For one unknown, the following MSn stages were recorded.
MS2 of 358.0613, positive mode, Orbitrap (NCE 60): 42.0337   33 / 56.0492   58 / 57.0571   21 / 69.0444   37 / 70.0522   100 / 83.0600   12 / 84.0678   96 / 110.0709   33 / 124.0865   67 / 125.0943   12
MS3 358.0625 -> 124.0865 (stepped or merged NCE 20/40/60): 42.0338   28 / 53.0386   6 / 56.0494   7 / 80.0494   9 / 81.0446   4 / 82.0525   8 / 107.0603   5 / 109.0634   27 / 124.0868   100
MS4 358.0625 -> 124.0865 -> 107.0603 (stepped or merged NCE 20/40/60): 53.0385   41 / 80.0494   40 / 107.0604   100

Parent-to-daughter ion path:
C14H17ClN3O4S+ -(C8H7ClO4S)-> C6H10N3+ -(H3N)-> C6H7N2+
1. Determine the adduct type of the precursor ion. [M+H]+
2. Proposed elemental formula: C14H16ClN3O4S
3. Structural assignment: CCc1nn(C)cc1NS(=O)(=O)c1cc2c(cc1Cl)OCCO2
